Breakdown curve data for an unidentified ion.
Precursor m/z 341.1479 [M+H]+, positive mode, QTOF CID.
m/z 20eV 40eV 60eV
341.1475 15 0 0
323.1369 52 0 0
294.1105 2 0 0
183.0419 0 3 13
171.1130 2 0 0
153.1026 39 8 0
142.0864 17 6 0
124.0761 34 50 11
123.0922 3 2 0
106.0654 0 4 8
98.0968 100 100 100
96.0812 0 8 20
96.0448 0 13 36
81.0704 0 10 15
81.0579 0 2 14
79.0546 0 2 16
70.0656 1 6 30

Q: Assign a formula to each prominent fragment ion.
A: 323.1369 C17H18F3N2O+; 183.0419 C10H6F3+; 153.1026 C8H13N2O+; 142.0864 C7H12NO2+; 124.0761 C7H10NO+; 98.0968 C6H12N+; 96.0812 C6H10N+; 96.0448 C5H6NO+
Q: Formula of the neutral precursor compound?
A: C17H19F3N2O2
Q: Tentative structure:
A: CC1(O)CCCN(C(=O)NCC#Cc2cccc(C(F)(F)F)c2)C1
